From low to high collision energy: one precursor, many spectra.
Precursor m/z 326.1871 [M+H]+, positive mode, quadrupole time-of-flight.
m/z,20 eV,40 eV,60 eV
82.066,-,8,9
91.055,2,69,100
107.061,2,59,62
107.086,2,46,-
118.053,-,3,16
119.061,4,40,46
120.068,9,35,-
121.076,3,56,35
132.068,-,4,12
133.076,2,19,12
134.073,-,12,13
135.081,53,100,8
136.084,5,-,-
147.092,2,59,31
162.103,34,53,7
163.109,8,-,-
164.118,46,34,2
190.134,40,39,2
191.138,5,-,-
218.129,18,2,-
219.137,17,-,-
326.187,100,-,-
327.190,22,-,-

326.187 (C19H24N3O2+) is most intense at low collision energy but is overtaken by 91.055 (C7H7+) at high collision energy.
Question: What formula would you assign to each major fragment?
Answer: 219.137 C14H19O2+; 218.129 C12H16N3O+; 190.134 C11H16N3+; 164.118 C9H14N3+; 162.103 C9H12N3+; 147.092 C9H11N2+; 135.081 C9H11O+; 134.073 C7H8N3+
Question: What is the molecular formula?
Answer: C19H23N3O2
Question: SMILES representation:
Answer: Cc1ccc(OC(C)C(=O)N2CCC(c3ccncn3)CC2)cc1
